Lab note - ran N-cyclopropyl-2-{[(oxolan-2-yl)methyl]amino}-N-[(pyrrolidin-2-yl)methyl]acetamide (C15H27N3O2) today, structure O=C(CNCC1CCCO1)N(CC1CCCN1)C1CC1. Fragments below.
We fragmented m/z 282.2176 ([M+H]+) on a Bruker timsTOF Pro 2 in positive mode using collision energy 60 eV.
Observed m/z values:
70.065=0.86[C4H8N+] 84.081=1.00[C5H10N+] 85.065=0.11[C5H9O+] 98.096=0.10[C6H12N+] 110.096=0.13[C7H12N+] 112.076=0.49[C6H10NO+] 152.130=0.10[C9H16N2+]
